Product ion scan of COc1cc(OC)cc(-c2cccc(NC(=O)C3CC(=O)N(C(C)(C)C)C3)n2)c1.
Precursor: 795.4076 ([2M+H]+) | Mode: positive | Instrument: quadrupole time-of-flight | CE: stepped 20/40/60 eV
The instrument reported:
• 314.1142 3
• 342.1431 7 C18H20N3O4+
• 342.1688 3
• 398.2084 100 C22H28N3O4+
